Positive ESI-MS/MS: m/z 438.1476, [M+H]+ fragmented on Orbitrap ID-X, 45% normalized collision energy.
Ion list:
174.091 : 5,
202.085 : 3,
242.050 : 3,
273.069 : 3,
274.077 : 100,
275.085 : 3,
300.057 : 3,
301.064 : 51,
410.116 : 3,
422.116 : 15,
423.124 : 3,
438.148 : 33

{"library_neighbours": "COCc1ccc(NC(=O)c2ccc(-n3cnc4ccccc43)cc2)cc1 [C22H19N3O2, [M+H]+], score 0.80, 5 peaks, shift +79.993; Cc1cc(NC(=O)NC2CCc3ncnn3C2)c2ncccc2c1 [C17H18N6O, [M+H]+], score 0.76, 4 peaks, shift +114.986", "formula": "C23H23N3O4S", "fragments": "423.124 C22H21N3O4S+, 422.116 C22H20N3O4S+, 410.116 C21H20N3O4S+, 301.064 C15H13N2O3S+, 274.077 C14H14N2O2S+", "smiles": "C(C(=O)Nc1ccccc1OCC)c1csc2nc(-c3ccc(OC)c(OC)c3)cn12", "name": "2-[6-(3,4-DIMETHOXYPHENYL)IMIDAZO[2,1-B][1,3]THIAZOL-3-YL]-N-(2-ETHOXYPHENYL)ACETAMIDE"}
